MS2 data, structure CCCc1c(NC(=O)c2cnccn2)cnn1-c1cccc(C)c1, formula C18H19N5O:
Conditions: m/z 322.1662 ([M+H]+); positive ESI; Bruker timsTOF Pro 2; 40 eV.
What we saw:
79.030 26
91.055 28
118.066 34
158.096 16
160.112 100
184.098 15
186.104 26
187.112 44
199.123 39
200.083 24
200.121 21
210.103 25
213.091 27
224.119 72
225.118 14
242.130 99
262.110 23
275.118 38
304.157 24
